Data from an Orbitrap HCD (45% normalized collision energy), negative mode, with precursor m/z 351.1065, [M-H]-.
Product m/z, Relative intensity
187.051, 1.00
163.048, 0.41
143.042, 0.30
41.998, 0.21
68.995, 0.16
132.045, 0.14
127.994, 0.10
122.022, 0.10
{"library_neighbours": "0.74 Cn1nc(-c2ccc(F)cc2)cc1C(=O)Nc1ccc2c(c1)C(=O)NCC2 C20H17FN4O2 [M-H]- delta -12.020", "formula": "C16H15F3N4O2", "precursor_ion": "C16H14F3N4O2-", "fragments": "187.051 C10H7N2O2-; 163.048 C6H6F3N2-; 143.042 C6H5F2N2-; 68.995 CF3-; 41.998 CNO-", "groups": "amide; lactam; benzene ring; pyrazole; trifluoromethyl", "smiles": "Cc1nn(CC(F)(F)F)cc1C(=O)Nc1ccc2c(c1)C(=O)NCC2"}
